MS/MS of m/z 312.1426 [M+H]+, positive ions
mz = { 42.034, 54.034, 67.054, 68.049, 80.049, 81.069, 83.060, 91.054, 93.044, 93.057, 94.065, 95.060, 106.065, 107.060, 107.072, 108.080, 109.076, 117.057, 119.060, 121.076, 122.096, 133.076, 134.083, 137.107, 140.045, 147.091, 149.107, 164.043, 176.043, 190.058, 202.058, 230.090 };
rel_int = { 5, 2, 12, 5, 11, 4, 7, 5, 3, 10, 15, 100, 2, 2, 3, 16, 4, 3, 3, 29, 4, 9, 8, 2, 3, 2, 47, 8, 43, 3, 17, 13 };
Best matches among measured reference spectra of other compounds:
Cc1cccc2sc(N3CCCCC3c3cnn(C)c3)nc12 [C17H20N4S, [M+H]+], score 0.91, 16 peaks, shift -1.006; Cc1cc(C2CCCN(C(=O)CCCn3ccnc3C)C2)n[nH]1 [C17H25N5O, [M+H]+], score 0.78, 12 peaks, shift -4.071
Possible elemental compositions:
C16H22FNO2S (-0.7 ppm), C14H16F3N5 (-1.5 ppm), C9H22N5O5P (-1.7 ppm), C11H23ClFN5S (+2.1 ppm), C19H21NOS (+3.0 ppm); 11 CHNOPSFCl formulas within 5 ppm
Give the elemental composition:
C14H16F3N5
What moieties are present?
piperidine; pyrazole; pyrimidine; trifluoromethyl
Canonical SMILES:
Cn1cc(C2CCCCN2c2cc(C(F)(F)F)ncn2)cn1
Instrument:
Orbitrap ID-X
CE:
NCE 60%
